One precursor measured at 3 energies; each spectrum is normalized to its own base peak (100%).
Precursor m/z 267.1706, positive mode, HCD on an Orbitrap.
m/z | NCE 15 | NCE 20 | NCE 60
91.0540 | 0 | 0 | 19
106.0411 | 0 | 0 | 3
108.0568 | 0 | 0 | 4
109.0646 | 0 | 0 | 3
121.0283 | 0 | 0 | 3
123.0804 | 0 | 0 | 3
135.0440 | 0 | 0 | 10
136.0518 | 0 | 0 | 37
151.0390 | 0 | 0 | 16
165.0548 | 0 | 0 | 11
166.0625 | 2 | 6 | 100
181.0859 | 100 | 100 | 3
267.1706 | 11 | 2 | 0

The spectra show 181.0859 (C10H13O3+) as the strongest signal at low energy, with 166.0625 (C9H10O3+) taking its place at high energy.
Adduct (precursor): [M+H]+
Molecular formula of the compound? C14H22N2O3
Class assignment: Benzene and substituted derivatives / Phenylmethylamines
Predicted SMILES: COc1ccc(CN2CCNCC2)c(OC)c1OC
Compound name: Trimetazidine
